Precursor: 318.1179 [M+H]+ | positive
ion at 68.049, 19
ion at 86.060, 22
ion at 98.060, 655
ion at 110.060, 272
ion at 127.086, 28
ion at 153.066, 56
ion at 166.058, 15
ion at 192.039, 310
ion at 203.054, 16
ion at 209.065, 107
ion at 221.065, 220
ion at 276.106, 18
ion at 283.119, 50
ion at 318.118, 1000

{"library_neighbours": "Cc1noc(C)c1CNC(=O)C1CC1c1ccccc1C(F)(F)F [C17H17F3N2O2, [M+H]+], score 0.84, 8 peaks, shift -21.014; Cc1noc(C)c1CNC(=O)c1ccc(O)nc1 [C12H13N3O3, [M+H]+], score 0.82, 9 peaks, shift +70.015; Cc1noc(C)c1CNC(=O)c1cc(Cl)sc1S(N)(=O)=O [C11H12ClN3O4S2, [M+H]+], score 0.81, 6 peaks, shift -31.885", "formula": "C12H14F3N5O2", "smiles": "Cc1noc(C)c1CNC(=O)Nc1cnn(CC(F)(F)F)c1", "instrument": "Bruker timsTOF Pro 2", "collision_energy": "20 eV", "ccs": "170.7"}
